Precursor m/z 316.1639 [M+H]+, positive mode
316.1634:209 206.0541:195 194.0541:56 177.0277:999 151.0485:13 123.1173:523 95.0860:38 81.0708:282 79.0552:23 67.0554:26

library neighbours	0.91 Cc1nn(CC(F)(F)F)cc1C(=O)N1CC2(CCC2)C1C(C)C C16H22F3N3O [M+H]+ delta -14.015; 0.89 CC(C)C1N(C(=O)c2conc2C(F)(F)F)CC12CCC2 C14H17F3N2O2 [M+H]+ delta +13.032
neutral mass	315.1558
candidate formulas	C10H18FN9O2 (-0.4 ppm), C15H20F3N3O (+2.5 ppm), C8H23FN7O3P (-5.6 ppm), C18H19F2N3 (+6.1 ppm); 31 CHNOPSFCl formulas within 10 ppm
formula	C15H20F3N3O
precursor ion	C15H21F3N3O+
smiles	CC(C)C1N(C(=O)c2cc(C(F)(F)F)nn2C)CC12CCC2
instrument	Bruker timsTOF Pro 2
collision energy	20 eV
ccs	173.8
